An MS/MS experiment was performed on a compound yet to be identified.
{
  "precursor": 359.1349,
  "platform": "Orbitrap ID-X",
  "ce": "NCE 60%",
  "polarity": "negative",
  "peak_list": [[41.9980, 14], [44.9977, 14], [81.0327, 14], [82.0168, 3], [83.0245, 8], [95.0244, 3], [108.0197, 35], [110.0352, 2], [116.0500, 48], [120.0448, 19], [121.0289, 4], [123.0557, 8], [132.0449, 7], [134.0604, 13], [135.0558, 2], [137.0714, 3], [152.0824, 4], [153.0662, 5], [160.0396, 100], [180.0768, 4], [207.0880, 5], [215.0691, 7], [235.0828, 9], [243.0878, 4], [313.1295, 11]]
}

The [M+HCOO]- assignment implies a neutral mass of 359.1349 - 44.9982 = 314.1367 Da.
Got 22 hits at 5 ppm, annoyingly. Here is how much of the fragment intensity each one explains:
C10H19N8O2P -0.5 ppm, 97%
C14H20F2N4S -3.1 ppm, 99%
C16H18N4O3 -3.8 ppm, 100%
C12H14N10O +4.7 ppm, 97%
Taking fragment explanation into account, C16H18N4O3 ranks highest (-3.8 ppm; RDBE 10).
Peak-by-peak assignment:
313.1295 C16H17N4O3-, loss of formic acid from the adduct (CH2O2)
235.0828 C10H11N4O3-, loss of C7H8O2
160.0396 C9H6NO2-, loss of C8H13N3O3
134.0604 C8H8NO-, loss of C9H11N3O4
120.0448 C7H6NO-, loss of C10H13N3O4
116.0500 C8H6N-, loss of C9H13N3O5
108.0197 C4H2N3O-, loss of C13H17NO4
81.0327 C3H3N3-, loss of C14H16NO5
41.9980 CNO-, loss of C16H19N3O4; cyanate
These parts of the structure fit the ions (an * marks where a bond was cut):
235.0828 *C(=O)NCC(=O)Nc1cnn(C2CCOC2)c1
160.0396 *C(=O)CNC(=O)c1ccccc1
134.0604 *CNC(=O)c1ccccc1
120.0448 *NC(=O)c1ccccc1
Result: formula C16H18N4O3, SMILES O=C(CNC(=O)c1ccccc1)Nc1cnn(C2CCOC2)c1
